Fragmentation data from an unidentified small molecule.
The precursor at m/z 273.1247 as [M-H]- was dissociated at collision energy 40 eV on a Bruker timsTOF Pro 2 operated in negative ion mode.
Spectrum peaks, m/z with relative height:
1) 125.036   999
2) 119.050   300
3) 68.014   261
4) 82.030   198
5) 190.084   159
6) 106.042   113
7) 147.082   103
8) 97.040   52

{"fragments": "125.036 C5H5N2O2-; 119.050 C8H7O-; 106.042 C7H6O-; 82.030 C4H4NO-; 68.014 C3H2NO-", "formula": "C15H18N2O3", "smiles": "C(Cc1ccc(O)cc1)C(C)NC(=O)Cc1ccon1"}
